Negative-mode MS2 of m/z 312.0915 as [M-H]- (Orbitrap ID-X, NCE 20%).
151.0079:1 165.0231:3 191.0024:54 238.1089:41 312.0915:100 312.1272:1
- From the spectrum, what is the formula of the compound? C15H15N5OS
- Determine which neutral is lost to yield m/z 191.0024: C8H11N
- Functional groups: amide; thioether; benzene ring; imidazole; pyrimidine
- Give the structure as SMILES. c1ccc(C)c(NC(=O)CSc2ncnc3nc[nH]c23)c1C
